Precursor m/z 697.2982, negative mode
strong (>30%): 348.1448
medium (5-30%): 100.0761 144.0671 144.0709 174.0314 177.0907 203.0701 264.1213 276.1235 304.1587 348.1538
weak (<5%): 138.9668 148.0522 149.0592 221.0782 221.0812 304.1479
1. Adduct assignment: [2M-H]-
2. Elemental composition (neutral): C18H23NO6
3. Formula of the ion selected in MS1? C36H45N2O12-
4. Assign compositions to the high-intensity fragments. 348.1448 C18H22NO6-; 177.0907 C11H13O2-; 144.0671 C6H10NO3-
5. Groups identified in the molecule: carboxylic acid, amide, benzene ring, morpholine
6. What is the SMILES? CCOc1cccc2c1OCC(C(=O)N1CCOC(CC(=O)O)C1)C2
7. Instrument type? Bruker timsTOF Pro 2
8. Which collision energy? stepped 20/40/60 eV
9. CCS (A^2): 245.2
